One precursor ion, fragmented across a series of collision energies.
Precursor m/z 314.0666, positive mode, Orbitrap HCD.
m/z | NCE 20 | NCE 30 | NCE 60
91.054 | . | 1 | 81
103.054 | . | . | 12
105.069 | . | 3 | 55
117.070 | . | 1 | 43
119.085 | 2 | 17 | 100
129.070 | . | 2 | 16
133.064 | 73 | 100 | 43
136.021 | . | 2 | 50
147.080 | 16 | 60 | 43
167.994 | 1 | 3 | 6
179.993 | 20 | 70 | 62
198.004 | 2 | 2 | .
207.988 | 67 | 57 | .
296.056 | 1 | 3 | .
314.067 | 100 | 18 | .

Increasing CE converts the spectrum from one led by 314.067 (C17H16NOS2+) to one led by 119.085 (C9H11+).
Question: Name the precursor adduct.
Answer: [M+H]+
Question: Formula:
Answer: C17H15NOS2
Question: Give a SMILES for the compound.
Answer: Cc1ccc(C(=O)CSc2nc3ccccc3s2)c(C)c1
